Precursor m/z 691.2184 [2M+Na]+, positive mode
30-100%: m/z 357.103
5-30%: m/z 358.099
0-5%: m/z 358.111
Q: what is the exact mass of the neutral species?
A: 334.1140
Q: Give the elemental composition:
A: C14H17F3N2O4
Q: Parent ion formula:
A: C28H34F6N4NaO8+
Q: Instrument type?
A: Bruker timsTOF Pro 2
Q: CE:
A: 20/40/60 eV combined
Q: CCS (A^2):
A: 238.5
